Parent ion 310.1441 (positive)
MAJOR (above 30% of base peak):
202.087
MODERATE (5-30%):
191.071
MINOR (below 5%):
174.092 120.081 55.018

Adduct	[M+H]+
Neutral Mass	309.1365
Formula	C19H19NO3
Precursor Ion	C19H20NO3+
Fragments	202.087 C12H12NO2+; 191.071 C11H11O3+
Smiles	Cc1ccc(OC(=O)CCC(=O)N2CCc3ccccc32)cc1
Name	4-methylphenyl 4-(2,3-dihydro-1H-indol-1-yl)-4-oxobutanoate
Instrument	Orbitrap ID-X
Collision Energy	20% (normalized)
